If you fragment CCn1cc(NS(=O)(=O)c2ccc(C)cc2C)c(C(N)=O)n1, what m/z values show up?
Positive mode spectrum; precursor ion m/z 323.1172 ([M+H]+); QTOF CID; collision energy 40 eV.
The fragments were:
abundant, 30-100% | 105.071 [C8H9+] 110.072 [C5H8N3+] 133.065 137.059 154.085
less abundant, 5-30% | 77.039 [C6H5+] 79.055 83.061 84.069 91.055 [C7H7+] 94.041 [C4H4N3+] 103.055 [C8H7+] 110.036 [C4H4N3O+] 125.043 [C7H9S+] 156.081 184.081 197.108 240.114
low abundance, 0-5% | 69.045 212.119
Collision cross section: 170.6
